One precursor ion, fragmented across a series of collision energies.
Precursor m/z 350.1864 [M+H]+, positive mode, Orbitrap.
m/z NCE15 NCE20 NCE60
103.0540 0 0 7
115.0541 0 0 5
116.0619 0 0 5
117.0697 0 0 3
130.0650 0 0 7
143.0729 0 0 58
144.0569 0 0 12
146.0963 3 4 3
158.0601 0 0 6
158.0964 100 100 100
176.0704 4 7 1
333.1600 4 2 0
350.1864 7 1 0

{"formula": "C21H23N3O2", "name": "Panobinostat", "smiles": "C(CNCc1ccc(C=CC(=O)NO)cc1)c1c(C)[nH]c2ccccc12"}
